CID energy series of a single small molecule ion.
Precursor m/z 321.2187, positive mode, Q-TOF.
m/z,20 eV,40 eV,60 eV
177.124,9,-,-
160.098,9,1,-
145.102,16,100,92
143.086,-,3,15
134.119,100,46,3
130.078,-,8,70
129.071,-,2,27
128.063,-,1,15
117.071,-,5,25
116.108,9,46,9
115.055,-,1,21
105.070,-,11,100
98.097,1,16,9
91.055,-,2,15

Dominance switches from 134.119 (C6H16NO2+) to 105.070 (C8H9+) across the collision energy range.
adduct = [M+H]+
fragments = 145.102 C11H13+; 143.086 C11H11+; 134.119 C6H16NO2+; 130.078 C10H10+; 129.071 C10H9+; 128.063 C10H8+; 117.071 C9H9+; 116.108 C6H14NO+
formula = C18H28N2O3
smiles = C(C)(CO)N(CC(C)O)C(=O)NC1CCCc2ccc(C)cc21
